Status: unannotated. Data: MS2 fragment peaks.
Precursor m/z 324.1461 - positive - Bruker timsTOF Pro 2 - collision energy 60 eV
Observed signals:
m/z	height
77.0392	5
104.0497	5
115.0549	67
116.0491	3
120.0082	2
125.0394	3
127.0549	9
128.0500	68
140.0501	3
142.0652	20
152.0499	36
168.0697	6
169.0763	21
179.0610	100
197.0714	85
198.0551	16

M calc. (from [M+H]+): 324.1461 - 1.0073 = 323.1388 Da
Only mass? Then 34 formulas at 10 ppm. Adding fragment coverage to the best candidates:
C17H17N5O2 +1.9 ppm, 100%
C12H18ClN9 +4.5 ppm, 70%
C12H15F2N9 -9.4 ppm, 74%
C15H16F3N5 +9.4 ppm, 74%
Anyone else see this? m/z 198.0551 fits C12H8NO2+ from C17H17N5O2 but nothing from C12H15F2N9.
The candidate C17H17N5O2 wins on explained fragment intensity; error +1.9 ppm, RDBE 12.
Taking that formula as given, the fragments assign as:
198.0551 C12H8NO2+, loss of C5H10N4
197.0714 C12H9N2O+, loss of C5H9N3O
179.0610 C12H7N2+, loss of C5H11N3O2
169.0763 C11H9N2+, loss of C6H9N3O2
168.0697 C11H8N2+, loss of C6H10N3O2
152.0499 C11H6N+, loss of C6H12N4O2
142.0652 C10H8N+, loss of C7H10N4O2
Fragment-to-structure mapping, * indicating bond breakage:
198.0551 *C(=O)c1ccc(-c2ccccc2)[nH]c1=O
We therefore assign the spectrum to CC(Cn1cncn1)NC(=O)c1ccc(-c2ccccc2)[nH]c1=O, a compound of formula C17H17N5O2.
